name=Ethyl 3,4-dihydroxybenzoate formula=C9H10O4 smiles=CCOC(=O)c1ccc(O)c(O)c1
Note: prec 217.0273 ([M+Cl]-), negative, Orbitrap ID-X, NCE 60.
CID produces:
dominant [30-100%] at m/z 108.0212 [C6H4O2-],109.0290 [C6H5O2-].
intermediate [5-30%] at m/z 107.0134 [C6H3O2-],111.0083,123.0083 [C6H3O3-],124.0160 [C6H4O3-],153.0185 [C7H5O4-].
minor [0-5%] at m/z 139.0031.
